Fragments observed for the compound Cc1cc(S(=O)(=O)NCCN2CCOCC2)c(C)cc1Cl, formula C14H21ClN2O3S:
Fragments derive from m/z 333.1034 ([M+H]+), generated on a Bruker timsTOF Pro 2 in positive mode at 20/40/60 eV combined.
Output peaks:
less abundant | 70.065 77.039 100.076 103.055 139.031
abundant | 114.092 333.104
